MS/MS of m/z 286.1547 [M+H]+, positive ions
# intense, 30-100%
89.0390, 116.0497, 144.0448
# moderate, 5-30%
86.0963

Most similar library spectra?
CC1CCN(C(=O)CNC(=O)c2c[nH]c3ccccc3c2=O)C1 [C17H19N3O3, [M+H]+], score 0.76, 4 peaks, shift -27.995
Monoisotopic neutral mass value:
285.1477
Which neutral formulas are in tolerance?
C16H19N3O2 (-1.1 ppm), C8H23N5O4S (+1.2 ppm), C11H19F4N3O (+3.5 ppm), C13H20FN3O3 (-5.1 ppm); 22 CHNOPSFCl formulas within 10 ppm
Empirical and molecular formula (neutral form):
C16H19N3O2
Looking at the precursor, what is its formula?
C16H20N3O2+
Suggested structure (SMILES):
O=C(NCC(=O)N1CCCCC1)c1cc2ccccn2c1
What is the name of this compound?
N-[2-oxo-2-(piperidin-1-yl)ethyl]indolizine-2-carboxamide
Instrument:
Bruker timsTOF Pro 2
Energy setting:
60 eV
Collision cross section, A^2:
169.8
